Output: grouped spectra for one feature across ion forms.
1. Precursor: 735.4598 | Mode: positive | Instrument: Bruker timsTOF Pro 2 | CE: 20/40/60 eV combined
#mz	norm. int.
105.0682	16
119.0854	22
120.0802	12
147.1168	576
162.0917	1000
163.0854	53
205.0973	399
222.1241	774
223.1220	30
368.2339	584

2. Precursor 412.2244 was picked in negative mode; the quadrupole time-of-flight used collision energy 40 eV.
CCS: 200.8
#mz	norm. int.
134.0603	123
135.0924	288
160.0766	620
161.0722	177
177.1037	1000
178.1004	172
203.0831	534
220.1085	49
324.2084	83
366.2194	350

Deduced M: 367.2263 from 735.4598 as [2M+H]+, 367.2262 from 412.2244 as [M+HCOO]-.
formula	C22H29N3O2
fragments	from the [2M+H]+ precursor, 368.2339 C22H30N3O2+; 222.1241 C11H16N3O2+; 205.0973 C11H13N2O2+; 162.0917 C10H12NO+; 147.1168 C11H15+
smiles	c1cc(NC(C)=O)cc(C(C)NC(=O)NC(C)c2ccc(C(C)C)cc2)c1
name	N-(3-{1-[({1-[4-(propan-2-yl)phenyl]ethyl}carbamoyl)amino]ethyl}phenyl)acetamide
